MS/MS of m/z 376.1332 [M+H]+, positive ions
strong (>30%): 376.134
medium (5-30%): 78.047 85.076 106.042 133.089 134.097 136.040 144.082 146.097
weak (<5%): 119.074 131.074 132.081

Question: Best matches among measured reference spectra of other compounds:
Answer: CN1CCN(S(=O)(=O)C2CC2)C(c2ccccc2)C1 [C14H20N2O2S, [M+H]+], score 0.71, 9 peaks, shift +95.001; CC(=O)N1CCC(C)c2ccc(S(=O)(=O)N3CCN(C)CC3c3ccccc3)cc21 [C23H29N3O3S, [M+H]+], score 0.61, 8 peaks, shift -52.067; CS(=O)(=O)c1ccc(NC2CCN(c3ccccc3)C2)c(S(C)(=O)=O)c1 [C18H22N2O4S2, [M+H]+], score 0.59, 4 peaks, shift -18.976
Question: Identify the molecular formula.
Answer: C18H21N3O4S
Question: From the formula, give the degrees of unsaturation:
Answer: 10
Question: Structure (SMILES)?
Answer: c1ccccc1C1CN(C)CCN1S(=O)(=O)Cc1ccc([N+](=O)[O-])cc1
Question: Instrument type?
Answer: Bruker timsTOF Pro 2
Question: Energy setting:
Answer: 20/40/60 eV combined
Question: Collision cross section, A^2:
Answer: 185.8
